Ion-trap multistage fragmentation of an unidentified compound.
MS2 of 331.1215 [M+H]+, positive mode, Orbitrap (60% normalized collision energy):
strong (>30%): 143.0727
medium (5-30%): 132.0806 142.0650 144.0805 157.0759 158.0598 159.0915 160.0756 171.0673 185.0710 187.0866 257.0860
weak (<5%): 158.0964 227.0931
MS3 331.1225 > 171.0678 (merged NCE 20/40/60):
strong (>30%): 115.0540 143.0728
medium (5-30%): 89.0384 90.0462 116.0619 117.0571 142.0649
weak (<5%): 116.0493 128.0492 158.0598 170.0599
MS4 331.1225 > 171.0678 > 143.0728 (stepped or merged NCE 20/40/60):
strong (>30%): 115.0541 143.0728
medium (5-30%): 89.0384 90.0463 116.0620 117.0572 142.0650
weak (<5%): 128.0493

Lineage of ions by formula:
C16H19N4O2S+ -(C5H10N3OS)-> C11H9NO+ -(CO)-> C10H9N+
Formula: C16H18N4O2S
Smiles: CCC(=O)N1c2ccccc2-c2nnc(SC)nc2OC1CC
